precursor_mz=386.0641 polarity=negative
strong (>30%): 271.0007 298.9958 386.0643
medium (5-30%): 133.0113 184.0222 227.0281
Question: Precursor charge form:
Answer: [M-H]-
Question: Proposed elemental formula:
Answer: C18H17N3O3S2
Question: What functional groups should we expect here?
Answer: amide, thioether, benzene ring, morpholine, thiophene, pyrimidine
Question: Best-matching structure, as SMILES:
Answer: O=C(CSc1nc(O)c2c(-c3ccccc3)csc2n1)N1CCOCC1
Question: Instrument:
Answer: Bruker timsTOF Pro 2
Question: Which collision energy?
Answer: stepped 20/40/60 eV
Question: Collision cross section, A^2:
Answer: 202.2
